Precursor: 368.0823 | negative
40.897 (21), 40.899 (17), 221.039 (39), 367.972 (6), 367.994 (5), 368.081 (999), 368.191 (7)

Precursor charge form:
[M-H]-
What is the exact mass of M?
369.0896
Molecular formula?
C17H15N5O3S
Deduce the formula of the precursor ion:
C17H14N5O3S-
Is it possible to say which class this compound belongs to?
Triazolopyrimidines
Enter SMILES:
CS(=O)(=O)c1ccc(-c2cnc(NCc3ccco3)n3cnnc23)cc1
MS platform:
Orbitrap ID-X
Collision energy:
NCE 20%
